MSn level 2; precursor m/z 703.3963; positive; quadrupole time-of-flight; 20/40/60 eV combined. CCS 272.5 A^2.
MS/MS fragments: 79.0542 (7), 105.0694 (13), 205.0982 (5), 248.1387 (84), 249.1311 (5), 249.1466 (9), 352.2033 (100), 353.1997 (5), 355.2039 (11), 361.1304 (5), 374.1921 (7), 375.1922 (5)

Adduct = [2M+H]+
Formula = C21H25N3O2
Smiles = CC(c1ccccc1)N(C)C(=O)C(=O)N1CCN(c2ccccc2)CC1
Name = N-methyl-2-oxo-N-(1-phenylethyl)-2-(4-phenylpiperazin-1-yl)acetamide
